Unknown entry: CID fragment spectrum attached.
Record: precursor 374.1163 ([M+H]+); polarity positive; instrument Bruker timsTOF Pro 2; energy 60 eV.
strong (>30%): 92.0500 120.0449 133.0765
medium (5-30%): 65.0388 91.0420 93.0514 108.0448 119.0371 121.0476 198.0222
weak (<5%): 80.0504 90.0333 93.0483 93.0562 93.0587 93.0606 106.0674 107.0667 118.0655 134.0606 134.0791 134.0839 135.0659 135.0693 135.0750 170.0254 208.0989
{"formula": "C18H19N3O4S", "smiles": "CC(=O)N1CCc2cc(NC(=O)c3cccc(NS(C)(=O)=O)c3)ccc21"}
